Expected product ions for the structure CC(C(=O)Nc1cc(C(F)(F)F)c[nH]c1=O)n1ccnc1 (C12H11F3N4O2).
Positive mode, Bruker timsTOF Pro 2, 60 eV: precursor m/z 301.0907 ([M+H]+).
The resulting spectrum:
strong (>30%): 205.0586 146.0215 141.0265 137.0513 135.0292 69.0447
medium (5-30%): 179.0432 157.0579 150.0455 126.0159 116.0309 108.0688
